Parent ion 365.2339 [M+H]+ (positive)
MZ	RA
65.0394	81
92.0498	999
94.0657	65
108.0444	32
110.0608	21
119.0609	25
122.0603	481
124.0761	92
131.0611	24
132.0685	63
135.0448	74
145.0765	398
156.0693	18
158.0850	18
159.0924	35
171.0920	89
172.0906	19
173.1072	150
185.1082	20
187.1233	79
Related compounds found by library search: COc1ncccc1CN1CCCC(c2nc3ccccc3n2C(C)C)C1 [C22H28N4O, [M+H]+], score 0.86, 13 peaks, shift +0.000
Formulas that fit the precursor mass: C22H28N4O (+0.9 ppm), C22H36S2 (+2.1 ppm), C14H32N6O3S (+2.6 ppm), C18H36O5S (-4.7 ppm); 29 CHNOPSFCl formulas within 10 ppm
Give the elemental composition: C22H28N4O
Any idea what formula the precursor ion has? C22H29N4O+
Exercise: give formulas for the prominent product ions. 187.1233 C12H15N2+; 173.1072 C11H13N2+; 171.0920 C11H11N2+; 145.0765 C9H9N2+; 124.0761 C7H10NO+; 122.0603 C7H8NO+; 92.0498 C6H6N+; 65.0394 C5H5+
Structure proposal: COc1ccncc1CN1CCCC(c2nc3ccccc3n2C(C)C)C1
Q: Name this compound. 2-{1-[(4-methoxypyridin-3-yl)methyl]piperidin-3-yl}-1-(propan-2-yl)-1H-1,3-benzodiazole
Instrument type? Bruker timsTOF Pro 2
Collision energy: 60 eV
Collision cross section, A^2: 188.5
